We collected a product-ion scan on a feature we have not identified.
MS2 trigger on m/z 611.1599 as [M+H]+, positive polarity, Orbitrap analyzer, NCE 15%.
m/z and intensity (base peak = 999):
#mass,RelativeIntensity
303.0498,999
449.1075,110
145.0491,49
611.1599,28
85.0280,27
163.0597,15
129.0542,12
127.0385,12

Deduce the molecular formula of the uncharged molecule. C27H30O16
Anyone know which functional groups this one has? phenol, alcohol, glycoside, benzene ring
Name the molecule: Rhodiosin
Structure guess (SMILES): CC1OC(Oc2cc(O)c3c(=O)c(O)c(-c4ccc(O)cc4)oc3c2O)C(O)C(OC2OC(CO)C(O)C(O)C2O)C1O
Taxonomic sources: Rhodiola rosea, Rhodiola sachalinensis, Rhodiola crenulata
